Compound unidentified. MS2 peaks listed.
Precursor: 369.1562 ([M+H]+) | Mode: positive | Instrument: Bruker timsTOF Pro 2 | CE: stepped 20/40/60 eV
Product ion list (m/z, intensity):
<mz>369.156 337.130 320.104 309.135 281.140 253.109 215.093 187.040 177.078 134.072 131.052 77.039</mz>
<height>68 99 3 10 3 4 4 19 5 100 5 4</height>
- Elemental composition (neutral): C19H20N4O4
- Tentative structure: COCc1nc2n(n1)CC(NC(=O)c1ccc(Oc3ccccc3)o1)CC2
- Known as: N-[2-(methoxymethyl)-5H,6H,7H,8H-[1,2,4]triazolo[1,5-a]pyridin-6-yl]-5-phenoxyfuran-2-carboxamide
